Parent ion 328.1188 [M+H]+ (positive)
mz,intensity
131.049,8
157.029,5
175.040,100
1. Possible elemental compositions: C19H21NS2 (-0.1 ppm), C18H17NO5 (+2.6 ppm), C10H21N3O7S (+4.6 ppm), C13H18ClN5O3 (+5.2 ppm), C13H17F4NO4 (+6.6 ppm); 49 CHNOPSFCl formulas within 10 ppm
2. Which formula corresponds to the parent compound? C18H17NO5
3. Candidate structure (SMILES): O=C(O)c1cc2cc(CN3CCOC(c4ccco4)C3)ccc2o1
4. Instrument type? Bruker timsTOF Pro 2
5. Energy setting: 40 eV
6. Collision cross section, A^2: 184.0
